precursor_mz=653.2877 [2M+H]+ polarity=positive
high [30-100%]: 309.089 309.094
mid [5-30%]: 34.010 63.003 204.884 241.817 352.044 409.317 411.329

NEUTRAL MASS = 326.1413
FORMULA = C14H22N4O3S
SMILES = Cn1nc2c(c1S(=O)(=O)N1CCOC3CNCC31)CCCC2
NAME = rac-3-[(4aR,7aS)-octahydropyrrolo[3,4-b][1,4]oxazine-4-sulfonyl]-2-methyl-4,5,6,7-tetrahydro-2H-indazole
INSTRUMENT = Bruker timsTOF Pro 2
COLLISION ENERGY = 40 eV
CCS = 237.8
